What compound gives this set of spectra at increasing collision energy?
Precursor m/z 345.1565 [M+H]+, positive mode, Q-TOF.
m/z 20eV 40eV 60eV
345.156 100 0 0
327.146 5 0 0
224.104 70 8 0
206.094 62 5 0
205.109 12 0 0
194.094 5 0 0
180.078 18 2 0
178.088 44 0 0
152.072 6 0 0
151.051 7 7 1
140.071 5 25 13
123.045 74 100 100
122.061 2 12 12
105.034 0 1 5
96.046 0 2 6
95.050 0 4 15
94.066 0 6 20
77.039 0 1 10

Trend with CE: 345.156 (C17H21N4O4+) dominant early, 123.045 (C7H7O2+) dominant late.
{"formula": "C17H20N4O4", "smiles": "CCc1ccoc1C(=O)N1CC(N2CC(c3nc(C)no3)CC2=O)C1"}
